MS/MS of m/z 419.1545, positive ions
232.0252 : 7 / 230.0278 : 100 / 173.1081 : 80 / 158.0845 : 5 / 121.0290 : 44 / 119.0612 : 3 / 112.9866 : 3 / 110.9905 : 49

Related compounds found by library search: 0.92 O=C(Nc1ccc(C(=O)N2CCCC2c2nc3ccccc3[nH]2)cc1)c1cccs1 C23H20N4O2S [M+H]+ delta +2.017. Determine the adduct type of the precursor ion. [M+H]+. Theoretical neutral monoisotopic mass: 418.1463. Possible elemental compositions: C17H27ClF4N2OS (+0.8 ppm), C23H22N4O2S (+2.1 ppm), C15H18N10O5 (+2.5 ppm), C21H32Cl2O2S (-6.7 ppm), C23H27FO2S2 (+8.5 ppm); 188 CHNOPSFCl formulas within 10 ppm. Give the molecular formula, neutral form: C23H22N4O2S. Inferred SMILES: CC(C)C(NC(=O)c1ccc(NC(=O)c2cccs2)cc1)c1nc2ccccc2[nH]1. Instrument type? Bruker timsTOF Pro 2. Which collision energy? 40 eV. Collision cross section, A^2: 215.1.
